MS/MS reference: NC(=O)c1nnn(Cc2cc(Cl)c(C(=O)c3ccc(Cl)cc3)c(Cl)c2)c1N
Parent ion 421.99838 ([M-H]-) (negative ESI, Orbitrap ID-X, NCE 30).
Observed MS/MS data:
41.99813:15[CNO-] 83.02467:12 110.03558:100[C4H4N3O-] 279.03250:6 281.93903:3 287.99737:3 313.99973:4 315.00983:6
